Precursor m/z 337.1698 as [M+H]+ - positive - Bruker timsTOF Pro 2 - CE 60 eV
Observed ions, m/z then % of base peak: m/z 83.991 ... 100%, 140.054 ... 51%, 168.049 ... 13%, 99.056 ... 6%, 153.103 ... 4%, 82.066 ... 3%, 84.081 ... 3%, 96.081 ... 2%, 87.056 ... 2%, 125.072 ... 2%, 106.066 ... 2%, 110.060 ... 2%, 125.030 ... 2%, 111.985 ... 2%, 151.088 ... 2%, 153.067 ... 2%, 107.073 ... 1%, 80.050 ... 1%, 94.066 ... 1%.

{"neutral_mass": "336.1620", "precursor_ion": "C16H25N4O2S+", "fragments": "168.049 C8H10NOS+, 153.103 C8H13N2O+, 140.054 C7H10NS+, 99.056 C4H7N2O+, 83.991 C3H2NS+", "diagnostic_ions": "84.081 = tetrahydropyridinium (piperidine type)", "formula": "C16H24N4O2S", "rdbe": "7", "groups": "amide; urea; piperidine; thiazole", "smiles": "CC(C)(C)c1ncc(C(=O)N2CCCC(N3CCNC3=O)C2)s1"}
